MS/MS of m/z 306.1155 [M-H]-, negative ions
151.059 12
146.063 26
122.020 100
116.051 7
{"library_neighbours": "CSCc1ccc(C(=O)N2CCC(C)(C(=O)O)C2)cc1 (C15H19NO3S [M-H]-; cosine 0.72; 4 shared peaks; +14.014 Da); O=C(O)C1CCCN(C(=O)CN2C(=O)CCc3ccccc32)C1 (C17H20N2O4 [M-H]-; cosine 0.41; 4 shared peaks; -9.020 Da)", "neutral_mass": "307.1242", "formula": "C16H21NO3S", "name": "1-{4-[(ethylsulfanyl)methyl]benzoyl}-3-methylpyrrolidine-3-carboxylic acid", "smiles": "CCSCc1ccc(C(=O)N2CCC(C)(C(=O)O)C2)cc1", "instrument": "Bruker timsTOF Pro 2", "collision_energy": "60 eV", "ccs": "192.2"}
